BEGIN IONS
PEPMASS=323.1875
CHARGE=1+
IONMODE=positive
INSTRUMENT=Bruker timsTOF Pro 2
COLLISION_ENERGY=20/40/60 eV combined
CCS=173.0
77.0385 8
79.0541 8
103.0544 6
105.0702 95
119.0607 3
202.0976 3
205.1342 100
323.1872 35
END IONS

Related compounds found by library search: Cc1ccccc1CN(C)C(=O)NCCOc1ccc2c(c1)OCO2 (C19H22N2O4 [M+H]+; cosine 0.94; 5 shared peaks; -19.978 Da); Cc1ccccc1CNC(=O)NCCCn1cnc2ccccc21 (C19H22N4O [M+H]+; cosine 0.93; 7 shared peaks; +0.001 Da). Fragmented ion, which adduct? [M+H]+. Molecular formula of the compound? C19H22N4O. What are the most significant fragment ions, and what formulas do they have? 205.1342 C12H17N2O+; 105.0702 C8H9+; 79.0541 C6H7+. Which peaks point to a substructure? 77.0385 = phenyl. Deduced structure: Cc1cccc(CNC(=O)NCCCn2cnc3ccccc32)c1.
